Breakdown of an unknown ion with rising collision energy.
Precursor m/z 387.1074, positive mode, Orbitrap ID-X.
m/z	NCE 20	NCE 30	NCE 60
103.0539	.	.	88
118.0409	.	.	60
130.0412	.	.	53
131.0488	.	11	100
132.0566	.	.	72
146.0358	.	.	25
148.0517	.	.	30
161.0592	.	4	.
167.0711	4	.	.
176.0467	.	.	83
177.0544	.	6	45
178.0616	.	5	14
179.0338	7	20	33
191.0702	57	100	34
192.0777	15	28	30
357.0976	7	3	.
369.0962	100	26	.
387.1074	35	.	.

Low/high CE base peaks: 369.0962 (C20H17O7+) / 131.0488 (C9H7O+).
1. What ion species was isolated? [M+H]+
2. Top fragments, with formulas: 369.0962 C20H17O7+, 192.0777 C11H12O3+, 191.0702 C11H11O3+, 179.0338 C9H7O4+, 178.0616 C10H10O3+, 177.0544 C10H9O3+, 176.0467 C10H8O3+, 148.0517 C9H8O2+
3. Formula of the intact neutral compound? C20H18O8
4. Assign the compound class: Lignans, neolignans and related compounds > Coumarinolignans
5. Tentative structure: COc1cc(C2Oc3cc4oc(=O)ccc4cc3OC2CO)cc(OC)c1O
6. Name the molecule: Moluccanin
7. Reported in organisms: Aleurites moluccanus
